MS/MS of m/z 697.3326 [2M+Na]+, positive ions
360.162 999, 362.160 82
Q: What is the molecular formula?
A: C18H27NO3S
Q: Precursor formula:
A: C36H54N2NaO6S2+
Q: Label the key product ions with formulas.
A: 360.162 C18H27NNaO3S+
Q: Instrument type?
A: Bruker timsTOF Pro 2
Q: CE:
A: 20 eV
Q: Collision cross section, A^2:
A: 257.5
